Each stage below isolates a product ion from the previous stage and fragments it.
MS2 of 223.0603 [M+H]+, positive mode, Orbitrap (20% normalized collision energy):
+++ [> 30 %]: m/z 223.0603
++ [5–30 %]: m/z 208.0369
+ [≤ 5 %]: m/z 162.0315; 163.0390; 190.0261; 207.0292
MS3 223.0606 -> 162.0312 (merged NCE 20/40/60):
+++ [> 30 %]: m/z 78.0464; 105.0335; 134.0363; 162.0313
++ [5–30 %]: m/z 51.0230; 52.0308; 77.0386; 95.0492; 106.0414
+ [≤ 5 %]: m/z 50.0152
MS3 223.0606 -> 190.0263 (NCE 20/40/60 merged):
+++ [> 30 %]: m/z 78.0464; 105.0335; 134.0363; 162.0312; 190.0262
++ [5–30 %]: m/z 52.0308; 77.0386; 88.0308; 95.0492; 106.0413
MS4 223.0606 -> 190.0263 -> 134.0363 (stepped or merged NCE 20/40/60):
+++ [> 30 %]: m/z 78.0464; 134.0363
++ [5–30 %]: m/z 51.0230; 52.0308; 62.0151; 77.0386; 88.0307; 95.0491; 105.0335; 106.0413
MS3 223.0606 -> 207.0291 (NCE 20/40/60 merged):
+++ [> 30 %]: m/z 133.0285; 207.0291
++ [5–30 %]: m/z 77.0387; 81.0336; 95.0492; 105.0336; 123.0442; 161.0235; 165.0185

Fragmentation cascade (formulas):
C11H11O5+ -(C2H5O2)-> C9H6O3+
C11H11O5+ -(CH5O)-> C10H6O4+ -(C2O2)-> C8H6O2+
C11H11O5+ -(CH4)-> C10H7O5+
{"formula": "C11H10O5", "np_class": "Shikimates and Phenylpropanoids > Coumarins", "name": "Isofraxidin", "smiles": "O=c1ccc2cc(OC)c(O)c(OC)c2o1"}
